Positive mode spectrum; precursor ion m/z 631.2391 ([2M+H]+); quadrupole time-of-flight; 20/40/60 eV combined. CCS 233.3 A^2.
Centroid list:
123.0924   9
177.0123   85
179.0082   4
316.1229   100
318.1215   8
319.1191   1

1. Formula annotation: C15H17N5OS
2. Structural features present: amide; thiophene; pyrazole
3. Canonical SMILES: c1cc(C(=O)NCCc2c(C)n[nH]c2C)sc1-c1cc[nH]n1
